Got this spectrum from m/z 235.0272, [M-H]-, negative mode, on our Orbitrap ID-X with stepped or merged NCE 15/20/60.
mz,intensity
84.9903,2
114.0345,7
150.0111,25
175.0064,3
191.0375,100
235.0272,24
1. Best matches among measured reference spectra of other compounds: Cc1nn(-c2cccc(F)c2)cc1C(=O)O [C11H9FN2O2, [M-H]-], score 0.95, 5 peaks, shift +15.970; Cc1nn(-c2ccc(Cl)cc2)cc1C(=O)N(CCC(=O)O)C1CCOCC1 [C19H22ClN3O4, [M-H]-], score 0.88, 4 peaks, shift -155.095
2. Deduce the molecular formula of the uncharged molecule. C11H9ClN2O2
3. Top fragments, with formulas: 191.0375 C10H8ClN2-
4. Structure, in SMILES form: Cc1nn(-c2ccc(Cl)cc2)cc1C(=O)O
